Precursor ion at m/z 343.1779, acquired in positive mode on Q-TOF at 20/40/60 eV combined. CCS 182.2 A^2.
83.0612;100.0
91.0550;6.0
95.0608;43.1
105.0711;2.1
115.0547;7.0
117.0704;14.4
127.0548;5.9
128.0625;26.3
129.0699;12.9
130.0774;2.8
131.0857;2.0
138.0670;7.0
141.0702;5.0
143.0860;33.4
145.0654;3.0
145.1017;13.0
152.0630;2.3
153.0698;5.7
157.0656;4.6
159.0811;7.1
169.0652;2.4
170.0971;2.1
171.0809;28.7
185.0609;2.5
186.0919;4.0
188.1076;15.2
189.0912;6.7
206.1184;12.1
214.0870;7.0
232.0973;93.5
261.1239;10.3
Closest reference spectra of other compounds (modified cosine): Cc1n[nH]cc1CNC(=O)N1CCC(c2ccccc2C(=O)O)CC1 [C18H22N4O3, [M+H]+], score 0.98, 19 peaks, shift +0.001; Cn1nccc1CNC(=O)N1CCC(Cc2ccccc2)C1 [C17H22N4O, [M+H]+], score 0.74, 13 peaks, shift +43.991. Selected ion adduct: [M+H]+. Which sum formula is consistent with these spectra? C18H22N4O3. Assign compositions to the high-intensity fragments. 232.0973 C13H14NO3+, 171.0809 C12H11O+, 143.0860 C11H11+, 95.0608 C5H7N2+, 83.0612 C4H7N2+. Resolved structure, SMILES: c1(C2CCN(C(=O)NCc3cnn(C)c3)CC2)ccccc1C(=O)O.
